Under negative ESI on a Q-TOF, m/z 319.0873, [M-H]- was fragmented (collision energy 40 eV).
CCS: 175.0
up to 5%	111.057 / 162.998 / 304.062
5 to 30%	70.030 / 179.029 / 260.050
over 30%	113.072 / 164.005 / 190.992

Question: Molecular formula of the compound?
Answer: C14H16N4O3S
Question: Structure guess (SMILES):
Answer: COc1cccc2sc(NC(=O)N3CCC(C(N)=O)C3)nc12
Question: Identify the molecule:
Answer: N1-(4-methoxy-1,3-benzothiazol-2-yl)pyrrolidine-1,3-dicarboxamide
